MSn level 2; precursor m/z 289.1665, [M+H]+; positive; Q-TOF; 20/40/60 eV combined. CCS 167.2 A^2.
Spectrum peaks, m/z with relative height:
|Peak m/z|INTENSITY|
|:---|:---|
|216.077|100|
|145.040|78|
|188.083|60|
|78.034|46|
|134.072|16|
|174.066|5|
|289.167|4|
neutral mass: 288.1586
formula: C15H20N4O2
smiles: c1cccn2c(=O)cc(N(C)CC(=O)N(CC)CC)nc12
